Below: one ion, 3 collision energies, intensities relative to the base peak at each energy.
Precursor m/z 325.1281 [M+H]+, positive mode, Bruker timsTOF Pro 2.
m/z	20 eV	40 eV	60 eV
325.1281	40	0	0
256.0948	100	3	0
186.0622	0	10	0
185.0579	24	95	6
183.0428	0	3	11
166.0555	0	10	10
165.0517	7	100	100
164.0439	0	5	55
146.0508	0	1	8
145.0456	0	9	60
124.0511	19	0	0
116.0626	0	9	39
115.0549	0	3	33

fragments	256.0948 C13H13F3NO+, 185.0579 C10H8F3+, 183.0428 C10H6F3+, 124.0511 C5H6N3O+
formula	C15H15F3N4O
smiles	O=C(CCn1ccnn1)NC1CC1c1ccccc1C(F)(F)F
